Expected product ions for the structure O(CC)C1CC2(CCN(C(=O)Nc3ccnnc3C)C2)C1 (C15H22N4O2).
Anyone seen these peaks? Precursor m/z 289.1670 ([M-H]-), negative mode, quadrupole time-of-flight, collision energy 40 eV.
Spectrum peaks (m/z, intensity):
65.998  3, 93.046  3, 106.067  2, 108.057  32, 134.036  100, 217.110  43, 289.169  57
